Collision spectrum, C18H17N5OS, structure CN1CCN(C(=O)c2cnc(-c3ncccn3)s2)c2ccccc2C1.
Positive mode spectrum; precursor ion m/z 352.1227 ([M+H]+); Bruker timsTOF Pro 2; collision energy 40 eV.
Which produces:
117.0578 13 C8H7N+
132.0813 36 C9H10N+
162.0127 100 C7H4N3S+
162.1155 15 C10H14N2+
164.0280 7 C7H6N3S+
190.0076 100 C8H4N3OS+
192.0048 6
228.1127 7
247.0651 16 C11H11N4OS+
295.0655 8 C15H11N4OS+
CCS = 184.2
